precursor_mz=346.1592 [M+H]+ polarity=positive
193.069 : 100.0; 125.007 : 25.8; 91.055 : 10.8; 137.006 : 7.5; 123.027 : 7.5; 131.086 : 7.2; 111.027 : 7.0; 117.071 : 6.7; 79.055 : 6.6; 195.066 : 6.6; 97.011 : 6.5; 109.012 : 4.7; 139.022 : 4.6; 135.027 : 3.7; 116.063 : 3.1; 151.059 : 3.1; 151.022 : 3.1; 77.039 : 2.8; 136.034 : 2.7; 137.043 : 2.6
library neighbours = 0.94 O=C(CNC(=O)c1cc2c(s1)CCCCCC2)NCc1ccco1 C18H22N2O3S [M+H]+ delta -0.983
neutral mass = 345.1511
formula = C18H23N3O2S
precursor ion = C18H24N3O2S+
fragments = 193.069 C11H13OS+, 137.006 C7H5OS+, 125.007 C6H5OS+, 123.027 C7H7S+, 111.027 C6H7S+
smiles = C1CCCCc2cc(C(=O)NC3(c4noc(C)n4)CCC3)sc2C1
name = N-[1-(5-methyl-1,2,4-oxadiazol-3-yl)cyclobutyl]-4H,5H,6H,7H,8H,9H-cycloocta[b]thiophene-2-carboxamide
instrument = Bruker timsTOF Pro 2
collision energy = 60 eV
ccs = 186.8
